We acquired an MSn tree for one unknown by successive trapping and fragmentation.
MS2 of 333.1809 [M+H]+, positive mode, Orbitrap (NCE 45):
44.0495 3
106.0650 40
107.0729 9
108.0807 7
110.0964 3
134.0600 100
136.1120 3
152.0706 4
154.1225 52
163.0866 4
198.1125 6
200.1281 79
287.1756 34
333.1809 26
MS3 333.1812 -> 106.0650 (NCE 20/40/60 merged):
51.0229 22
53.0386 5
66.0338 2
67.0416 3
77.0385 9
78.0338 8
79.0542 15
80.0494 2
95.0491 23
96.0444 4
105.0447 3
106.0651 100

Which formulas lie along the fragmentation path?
C18H25N2O4+ -(C11H17NO4)-> C7H8N+
1. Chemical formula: C18H24N2O4
2. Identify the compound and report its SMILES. Cc1ccncc1CC(=O)N1CCC(C2CCC(C(=O)O)O2)CC1
